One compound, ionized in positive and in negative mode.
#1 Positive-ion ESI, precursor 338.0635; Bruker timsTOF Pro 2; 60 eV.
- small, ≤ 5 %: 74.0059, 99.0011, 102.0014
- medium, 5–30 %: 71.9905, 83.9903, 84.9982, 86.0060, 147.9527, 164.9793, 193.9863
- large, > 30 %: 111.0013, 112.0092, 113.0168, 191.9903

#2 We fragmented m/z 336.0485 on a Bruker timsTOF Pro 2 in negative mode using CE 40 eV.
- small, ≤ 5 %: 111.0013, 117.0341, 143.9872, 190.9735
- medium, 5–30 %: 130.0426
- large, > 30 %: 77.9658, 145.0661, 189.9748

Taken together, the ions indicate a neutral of 337.0562 from 338.0635 as [M+H]+; 337.0558 from 336.0485 as [M-H]-.
1. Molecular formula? C14H15N3O3S2
2. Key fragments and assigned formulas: from the [M+H]+ precursor, 113.0168 C4H5N2S+; 112.0092 C4H4N2S+; 111.0013 C4H3N2S+; 86.0060 C3H4NS+; 84.9982 C3H3NS+
3. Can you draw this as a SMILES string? c1nc(N2CC=C(c3ccc(O)cc3)CC2)sc1S(N)(=O)=O
